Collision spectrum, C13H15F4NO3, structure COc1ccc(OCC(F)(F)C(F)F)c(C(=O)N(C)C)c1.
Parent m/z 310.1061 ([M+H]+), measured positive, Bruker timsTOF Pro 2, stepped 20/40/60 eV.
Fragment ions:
72.0452 36 C3H6NO+
79.0185 143
94.0419 36
107.0134 258
122.0368 175
135.0083 84
141.0352 136
150.0319 555
169.0302 38
195.0891 37 C10H13NO3+
265.0487 999 C11H9F4O3+
310.1065 737 C13H16F4NO3+
CCS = 160.6
